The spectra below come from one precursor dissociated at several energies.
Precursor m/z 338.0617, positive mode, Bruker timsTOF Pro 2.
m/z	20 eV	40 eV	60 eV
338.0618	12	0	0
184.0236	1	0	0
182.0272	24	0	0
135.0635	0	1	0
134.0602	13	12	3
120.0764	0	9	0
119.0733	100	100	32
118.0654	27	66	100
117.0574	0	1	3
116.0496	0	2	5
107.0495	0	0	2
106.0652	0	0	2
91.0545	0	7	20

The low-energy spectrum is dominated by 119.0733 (C8H9N+), the high-energy spectrum by 118.0654 (C8H8N+).
{"adduct": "[M+H]+", "fragments": "182.0272 C8H8NO2S+, 119.0733 C8H9N+, 118.0654 C8H8N+, 91.0545 C7H7+", "formula": "C16H16ClNO3S", "smiles": "COc1cc(C)c(Cl)cc1S(=O)(=O)N1CCc2ccccc21"}
